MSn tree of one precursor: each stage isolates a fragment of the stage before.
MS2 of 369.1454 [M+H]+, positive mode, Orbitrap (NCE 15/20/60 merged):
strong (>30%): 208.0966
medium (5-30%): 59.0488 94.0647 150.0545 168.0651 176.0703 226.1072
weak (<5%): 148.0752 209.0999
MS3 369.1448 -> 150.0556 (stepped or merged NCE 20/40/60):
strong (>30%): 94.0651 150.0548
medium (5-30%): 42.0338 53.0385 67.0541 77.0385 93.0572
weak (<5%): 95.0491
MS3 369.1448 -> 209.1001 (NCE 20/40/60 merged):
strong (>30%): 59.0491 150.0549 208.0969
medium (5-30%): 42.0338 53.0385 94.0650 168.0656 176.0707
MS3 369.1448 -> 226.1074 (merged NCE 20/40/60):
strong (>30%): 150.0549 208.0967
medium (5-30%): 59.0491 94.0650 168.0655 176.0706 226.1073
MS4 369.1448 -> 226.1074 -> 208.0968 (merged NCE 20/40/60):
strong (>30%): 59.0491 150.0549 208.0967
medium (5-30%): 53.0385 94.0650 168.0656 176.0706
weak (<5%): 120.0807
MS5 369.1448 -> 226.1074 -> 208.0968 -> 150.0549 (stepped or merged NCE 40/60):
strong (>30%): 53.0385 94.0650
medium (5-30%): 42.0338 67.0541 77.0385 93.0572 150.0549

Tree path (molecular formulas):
C20H21N2O5+ -(C12H13NO3)-> C8H8NO2+
formula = C20H20N2O5
smiles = COCCn1c(C)cc(C)c(C(=O)Nc2ccc3occc(=O)c3c2)c1=O
